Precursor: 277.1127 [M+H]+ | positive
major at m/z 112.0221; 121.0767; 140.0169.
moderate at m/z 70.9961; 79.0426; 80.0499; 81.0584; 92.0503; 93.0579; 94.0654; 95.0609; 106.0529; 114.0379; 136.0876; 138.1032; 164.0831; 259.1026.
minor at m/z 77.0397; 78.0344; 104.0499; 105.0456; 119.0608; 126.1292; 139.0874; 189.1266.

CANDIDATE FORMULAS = C7H15F3N4O4 (+3.2 ppm), C13H16N4OS (+3.4 ppm), C11H18FN2O3P (+5.5 ppm); 26 CHNOPSFCl formulas within 10 ppm
FORMULA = C13H16N4OS
PRECURSOR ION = C13H17N4OS+
RDBE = 8
GROUPS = amide, pyridine, thiazole
SMILES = Cc1nc(C)c(C(=O)Nc2ccc(N(C)C)cn2)s1
INSTRUMENT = Bruker timsTOF Pro 2
COLLISION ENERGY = 40 eV
